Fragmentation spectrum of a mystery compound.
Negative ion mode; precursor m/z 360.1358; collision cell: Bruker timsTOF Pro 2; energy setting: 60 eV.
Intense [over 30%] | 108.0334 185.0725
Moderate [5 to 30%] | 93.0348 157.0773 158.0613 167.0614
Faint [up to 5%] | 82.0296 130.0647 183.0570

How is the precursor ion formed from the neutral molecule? [M-H]-
Molecular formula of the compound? C21H19N3O3
Contained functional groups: amide, benzene ring, pyridine
Which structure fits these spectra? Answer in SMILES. O=C(CCNC(=O)c1ccccc1)Nc1cccnc1Oc1ccccc1
